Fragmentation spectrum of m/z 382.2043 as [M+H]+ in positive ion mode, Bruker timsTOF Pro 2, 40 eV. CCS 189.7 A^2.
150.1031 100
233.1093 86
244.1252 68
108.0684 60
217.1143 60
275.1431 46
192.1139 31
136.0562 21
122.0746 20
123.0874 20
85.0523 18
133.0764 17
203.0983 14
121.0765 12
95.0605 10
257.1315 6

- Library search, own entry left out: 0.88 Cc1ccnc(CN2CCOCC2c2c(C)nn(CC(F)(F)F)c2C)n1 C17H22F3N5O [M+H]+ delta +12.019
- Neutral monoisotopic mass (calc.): 381.1965
- Deduce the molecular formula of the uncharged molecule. C21H24FN5O
- Which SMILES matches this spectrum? Cc1cc(CN2CCOCC2c2c(C)nn(-c3ccccc3F)c2C)ncn1
